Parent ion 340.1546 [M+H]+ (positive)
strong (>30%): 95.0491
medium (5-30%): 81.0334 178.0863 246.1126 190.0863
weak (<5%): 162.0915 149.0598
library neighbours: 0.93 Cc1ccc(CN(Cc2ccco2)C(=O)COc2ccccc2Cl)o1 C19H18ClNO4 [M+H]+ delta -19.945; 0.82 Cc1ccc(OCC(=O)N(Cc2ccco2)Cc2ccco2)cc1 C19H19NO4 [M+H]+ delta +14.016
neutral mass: 339.1471
formula: C20H21NO4
fragments: 178.0863 C10H12NO2+, 95.0491 C6H7O+, 81.0334 C5H5O+
rdbe: 11
smiles: Cc1cccc(OCC(=O)N(Cc2ccco2)Cc2ccc(C)o2)c1
instrument: Orbitrap ID-X
collision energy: 20% (normalized)
